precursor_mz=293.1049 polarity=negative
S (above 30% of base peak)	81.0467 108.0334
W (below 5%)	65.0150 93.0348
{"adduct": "[M-H]-", "candidate_formulas": "C11H17F3N4S (-1.4 ppm), C16H14N4O2 (+1.7 ppm), C8H18F4N4OS (-5.3 ppm); 32 CHNOPSFCl formulas within 10 ppm", "formula": "C16H14N4O2", "fragments": "108.0334 C5H4N2O-, 93.0348 C6H5O-, 81.0467 C4H5N2-", "groups": "amide; benzene ring; pyridine; pyrazole", "smiles": "Cc1[nH]ncc1C(=O)Nc1ccc(Oc2ccccc2)nc1", "instrument": "Bruker timsTOF Pro 2", "collision_energy": "60 eV", "ccs": "179.1"}
